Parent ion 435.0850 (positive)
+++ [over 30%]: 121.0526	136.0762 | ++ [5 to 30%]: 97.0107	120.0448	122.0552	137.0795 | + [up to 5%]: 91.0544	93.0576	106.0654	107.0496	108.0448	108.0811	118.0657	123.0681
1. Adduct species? [M+H]+
2. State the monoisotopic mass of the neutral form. 434.0770
3. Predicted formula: C20H19FN2O4S2
4. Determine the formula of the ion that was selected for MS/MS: C20H20FN2O4S2+
5. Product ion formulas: 136.0762 C8H10NO+, 121.0526 C7H7NO+, 120.0448 C7H6NO+, 97.0107 C5H5S+, 93.0576 C6H7N+
6. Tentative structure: COc1ccccc1N(CC(=O)NCc1cccs1)S(=O)(=O)c1ccc(F)cc1
7. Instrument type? Bruker timsTOF Pro 2
8. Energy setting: 60 eV
9. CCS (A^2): 196.0
